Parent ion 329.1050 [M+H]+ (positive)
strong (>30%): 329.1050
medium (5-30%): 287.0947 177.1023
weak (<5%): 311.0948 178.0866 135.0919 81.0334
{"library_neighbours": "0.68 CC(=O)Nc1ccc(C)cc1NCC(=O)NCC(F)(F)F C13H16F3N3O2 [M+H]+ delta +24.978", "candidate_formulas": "C9H13FN10OS (-0.4 ppm), C18H17ClN2O2 (-0.4 ppm), C9H18F5N2O3P (+0.6 ppm), C13H18Cl2N6 (+2.2 ppm); 31 CHNOPSFCl formulas within 5 ppm", "formula": "C18H17ClN2O2", "groups": "amide; benzene ring; aryl chloride", "smiles": "CC(=O)N1CCc2ccc(NC(=O)Cc3ccc(Cl)cc3)cc21", "instrument": "Orbitrap ID-X", "collision_energy": "NCE 20%"}
